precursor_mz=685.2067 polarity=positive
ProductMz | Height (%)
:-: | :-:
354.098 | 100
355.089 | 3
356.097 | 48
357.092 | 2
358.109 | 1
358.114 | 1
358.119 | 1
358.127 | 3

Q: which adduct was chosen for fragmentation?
[2M+Na]+
What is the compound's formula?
C17H18ClN3O2
Instrument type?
Bruker timsTOF Pro 2
Collision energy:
60 eV
CCS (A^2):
244.7
